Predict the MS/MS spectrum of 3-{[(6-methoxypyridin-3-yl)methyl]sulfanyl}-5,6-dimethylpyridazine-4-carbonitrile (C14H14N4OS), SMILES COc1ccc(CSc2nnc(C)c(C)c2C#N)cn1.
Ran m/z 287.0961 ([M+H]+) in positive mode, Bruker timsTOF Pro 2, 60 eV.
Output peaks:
dominant (over 30%) | 108.0453 [C6H6NO+] 110.0065 [C5H4NS+] 111.0145 [C5H5NS+] 139.0095 154.0332 [C7H8NOS+]
intermediate (5 to 30%) | 78.0350 [C5H4N+] 80.0505 [C5H6N+] 94.0664 [C6H8N+] 122.0067 [C6H4NS+] 122.0608 [C7H8NO+] 129.0452 134.0717 [C7H8N3+]
CCS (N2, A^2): 169.6
